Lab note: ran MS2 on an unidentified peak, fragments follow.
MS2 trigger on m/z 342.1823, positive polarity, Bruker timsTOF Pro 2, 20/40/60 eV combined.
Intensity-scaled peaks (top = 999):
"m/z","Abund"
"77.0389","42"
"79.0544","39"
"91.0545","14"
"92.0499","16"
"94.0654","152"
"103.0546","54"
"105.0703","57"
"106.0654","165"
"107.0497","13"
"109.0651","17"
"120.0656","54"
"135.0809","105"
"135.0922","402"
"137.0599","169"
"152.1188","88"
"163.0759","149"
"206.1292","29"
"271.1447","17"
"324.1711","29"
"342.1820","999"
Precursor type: [M+H]+
Neutral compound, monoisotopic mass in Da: 341.1739
Q: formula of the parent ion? C19H24N3O3+
Which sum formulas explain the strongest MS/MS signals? 163.0759 C10H11O2+, 152.1188 C8H14N3+, 137.0599 C8H9O2+, 135.0922 C8H11N2+, 135.0809 C9H11O+, 106.0654 C7H8N+, 105.0703 C8H9+, 94.0654 C6H8N+
Peak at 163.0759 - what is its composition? C10H11O2+
Loss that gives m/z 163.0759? C9H13N3O
Anything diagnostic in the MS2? 77.0389 = phenyl
Best-fit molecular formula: C19H23N3O3
Total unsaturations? 10
What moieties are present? amide, methoxy, aniline nitrogen, benzene ring, pyridine
Canonical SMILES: N(C)(C)c1cccc(CNC(=O)C2COc3cc(OC)ccc3C2)n1
